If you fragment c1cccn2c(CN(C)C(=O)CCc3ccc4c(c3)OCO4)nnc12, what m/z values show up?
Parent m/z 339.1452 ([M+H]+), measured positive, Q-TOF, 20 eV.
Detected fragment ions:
339.146   1000 C18H19N4O3+;
163.099   918 C8H11N4+;
132.056   197 C7H6N3+;
120.056   77 C6H6N3+
